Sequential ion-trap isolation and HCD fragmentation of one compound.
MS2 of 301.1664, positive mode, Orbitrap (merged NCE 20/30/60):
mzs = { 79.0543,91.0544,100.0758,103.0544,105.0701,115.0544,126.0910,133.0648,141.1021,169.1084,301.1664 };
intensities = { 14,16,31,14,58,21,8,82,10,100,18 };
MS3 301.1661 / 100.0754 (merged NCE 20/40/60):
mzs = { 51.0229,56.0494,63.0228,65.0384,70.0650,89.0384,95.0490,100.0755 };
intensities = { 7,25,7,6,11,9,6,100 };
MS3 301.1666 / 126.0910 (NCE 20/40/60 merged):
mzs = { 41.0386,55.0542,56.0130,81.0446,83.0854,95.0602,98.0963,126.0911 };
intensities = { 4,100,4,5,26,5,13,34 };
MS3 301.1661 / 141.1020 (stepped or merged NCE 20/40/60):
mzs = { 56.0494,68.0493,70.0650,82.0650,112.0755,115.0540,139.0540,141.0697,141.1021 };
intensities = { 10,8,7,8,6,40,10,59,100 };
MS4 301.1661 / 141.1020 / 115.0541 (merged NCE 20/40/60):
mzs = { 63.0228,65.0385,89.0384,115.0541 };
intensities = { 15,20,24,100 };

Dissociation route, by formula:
C16H21N4O2+, minus C11H11N3O gives C5H10NO+
adduct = [M+H]+
formula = C16H20N4O2
smiles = OC1c2ccccc2CC1n1cc(CN2CCOCC2)nn1
